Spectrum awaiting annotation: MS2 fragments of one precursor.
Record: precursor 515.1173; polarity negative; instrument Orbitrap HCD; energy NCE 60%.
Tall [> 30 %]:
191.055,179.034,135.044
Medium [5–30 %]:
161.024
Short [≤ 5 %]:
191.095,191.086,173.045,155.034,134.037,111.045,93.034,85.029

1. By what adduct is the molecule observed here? [M-H]-
2. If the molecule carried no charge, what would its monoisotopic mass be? 516.1268
3. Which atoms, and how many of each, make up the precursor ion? C25H23O12-
4. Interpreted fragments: 191.055 C7H11O6-; 179.034 C9H7O4-; 173.045 C7H9O5-; 161.024 C9H5O3-; 135.044 C8H7O2-
5. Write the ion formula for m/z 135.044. C8H7O2-
6. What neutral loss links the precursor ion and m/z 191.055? C18H12O6
7. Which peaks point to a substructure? 191.055 = quinate, 179.034 = caffeate
8. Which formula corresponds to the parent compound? C25H24O12
9. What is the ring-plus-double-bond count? 14
10. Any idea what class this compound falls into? Organic oxygen compounds > Organooxygen compounds > Alcohols and polyols
11. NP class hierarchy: Shikimates and Phenylpropanoids > Phenylpropanoids (C6-C3) > Cinnamic acids and derivatives
12. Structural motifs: carboxylic acid; ester; phenol; alcohol; benzene ring
13. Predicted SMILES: O=C(C=Cc1ccc(O)c(O)c1)OC1CC(O)(C(=O)O)CC(OC(=O)C=Cc2ccc(O)c(O)c2)C1O
14. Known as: Dicaffeoylquinic acid
15. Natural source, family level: Asteraceae
